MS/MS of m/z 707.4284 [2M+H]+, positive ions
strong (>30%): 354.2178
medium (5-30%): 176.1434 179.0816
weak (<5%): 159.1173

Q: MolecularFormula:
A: C21H27N3O2
Q: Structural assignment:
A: COc1cnccc1C(C)NC(=O)N1CCCC1c1c(C)cccc1C
Q: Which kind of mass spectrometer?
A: Bruker timsTOF Pro 2
Q: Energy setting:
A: 20/40/60 eV combined
Q: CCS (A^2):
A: 269.1
